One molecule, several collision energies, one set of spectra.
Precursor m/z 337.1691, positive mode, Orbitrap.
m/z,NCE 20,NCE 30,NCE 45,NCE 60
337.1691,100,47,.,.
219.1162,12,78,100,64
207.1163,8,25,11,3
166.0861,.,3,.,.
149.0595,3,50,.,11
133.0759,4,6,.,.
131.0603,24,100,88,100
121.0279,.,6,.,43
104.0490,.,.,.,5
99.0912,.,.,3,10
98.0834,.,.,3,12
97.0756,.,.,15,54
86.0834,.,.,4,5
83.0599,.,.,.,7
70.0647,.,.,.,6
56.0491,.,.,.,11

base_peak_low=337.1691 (C16H25N4O2S+); base_peak_high=131.0603 (C8H7N2+)
Selected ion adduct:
[M+H]+
Top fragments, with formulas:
219.1162 C9H19N2O2S+, 207.1163 C8H19N2O2S+, 131.0603 C8H7N2+, 99.0912 C5H11N2+, 98.0834 C5H10N2+, 97.0756 C5H9N2+, 56.0491 C3H6N+
Give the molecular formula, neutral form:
C16H24N4O2S
Assigned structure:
CCCCS(=O)(=O)N1CCN(Cc2nc3ccccc3[nH]2)CC1
